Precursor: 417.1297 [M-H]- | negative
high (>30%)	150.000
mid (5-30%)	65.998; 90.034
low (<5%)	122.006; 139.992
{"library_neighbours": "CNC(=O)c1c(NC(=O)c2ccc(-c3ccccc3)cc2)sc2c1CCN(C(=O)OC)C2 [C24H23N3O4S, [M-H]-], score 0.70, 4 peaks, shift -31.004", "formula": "C21H26N2O3S2", "smiles": "CCOC(=O)c1c(NC(=S)NCc2ccccc2)sc2c1CC(C)(CC)OC2", "instrument": "Orbitrap ID-X", "collision_energy": "NCE 60%"}
